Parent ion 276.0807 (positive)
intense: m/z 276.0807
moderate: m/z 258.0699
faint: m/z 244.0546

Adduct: [M+H]+
Candidate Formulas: C13H13N3O2S (+2.1 ppm), C12H15ClFNO3 (+3.5 ppm), C11H18NO3PS (-3.9 ppm); 18 CHNOPSFCl formulas within 5 ppm
Formula: C13H13N3O2S
Precursor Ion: C13H14N3O2S+
Fragments: 258.0699 C13H12N3OS+, 244.0546 C12H10N3OS+
Groups: methoxy, thioether, pyridine
Smiles: c1cccnc1-c1cc(OC)c(SC)c(C=NO)n1
Name: Collismycin A
Instrument: Orbitrap ID-X
Collision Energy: 20% (normalized)
